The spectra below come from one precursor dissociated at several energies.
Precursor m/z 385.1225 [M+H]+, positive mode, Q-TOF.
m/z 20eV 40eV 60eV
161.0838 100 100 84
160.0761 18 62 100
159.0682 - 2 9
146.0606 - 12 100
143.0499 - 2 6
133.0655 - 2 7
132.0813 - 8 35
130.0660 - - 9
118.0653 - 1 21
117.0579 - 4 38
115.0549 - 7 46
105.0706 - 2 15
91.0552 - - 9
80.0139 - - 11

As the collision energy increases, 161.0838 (C10H11NO+) gives way to 146.0606 (C9H8NO+) as the dominant ion.
Question: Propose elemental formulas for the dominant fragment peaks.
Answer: 161.0838 C10H11NO+; 160.0761 C10H10NO+; 146.0606 C9H8NO+; 132.0813 C9H10N+; 118.0653 C8H8N+; 117.0579 C8H7N+; 115.0549 C9H7+; 105.0706 C8H9+
Question: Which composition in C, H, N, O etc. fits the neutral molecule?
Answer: C20H20N2O4S
Question: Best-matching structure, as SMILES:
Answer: CC(=O)N1CCc2ccc(S(=O)(=O)Nc3ccc4oc(C)c(C)c4c3)cc21
Question: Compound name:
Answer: 1-acetyl-N-(2,3-dimethyl-1-benzofuran-5-yl)-2,3-dihydro-1H-indole-6-sulfonamide
